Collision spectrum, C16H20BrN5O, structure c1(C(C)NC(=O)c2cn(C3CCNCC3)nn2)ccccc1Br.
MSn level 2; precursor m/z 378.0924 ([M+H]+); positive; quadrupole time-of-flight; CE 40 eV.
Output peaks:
high [>30%] at m/z 182.981 [C8H8Br+]	84.082 [C5H10N+].
mid [5-30%] at m/z 158.060	151.087	123.093	104.063 [C8H8+]	104.057	82.066 [C5H8N+].
